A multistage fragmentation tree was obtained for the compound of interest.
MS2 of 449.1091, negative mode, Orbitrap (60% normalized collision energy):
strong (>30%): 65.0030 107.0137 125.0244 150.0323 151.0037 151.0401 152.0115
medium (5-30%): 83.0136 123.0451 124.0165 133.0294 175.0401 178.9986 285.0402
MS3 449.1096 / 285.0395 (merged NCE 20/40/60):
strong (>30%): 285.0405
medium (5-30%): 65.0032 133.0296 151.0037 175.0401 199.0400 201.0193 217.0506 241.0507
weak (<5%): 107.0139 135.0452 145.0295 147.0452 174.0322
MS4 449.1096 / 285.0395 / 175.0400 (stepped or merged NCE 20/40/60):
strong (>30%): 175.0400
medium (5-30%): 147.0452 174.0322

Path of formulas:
C21H21O11-, minus C6H12O5 gives C15H9O6-, minus C5H2O3 gives C10H7O3-
1. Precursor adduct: [M-H]-
2. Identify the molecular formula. C21H22O11
3. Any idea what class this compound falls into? Flavonoid glycosides
4. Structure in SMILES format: CC1OC(OC2C(=O)c3c(O)cc(O)cc3OC2c2ccc(O)c(O)c2)C(O)C(O)C1O
5. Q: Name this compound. Astilbin
6. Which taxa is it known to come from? Smilax glabra, Vitis vinifera, Hypericum perforatum and 19 more
